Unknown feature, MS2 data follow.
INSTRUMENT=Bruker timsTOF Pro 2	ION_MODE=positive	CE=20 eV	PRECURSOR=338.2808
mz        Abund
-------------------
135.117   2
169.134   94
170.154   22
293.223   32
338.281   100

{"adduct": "[M+H]+", "formula": "C19H35N3O2", "smiles": "N1(C(=O)NC2CCCC(N(C)C)C2)CC(O)CC1C1CCCCC1"}
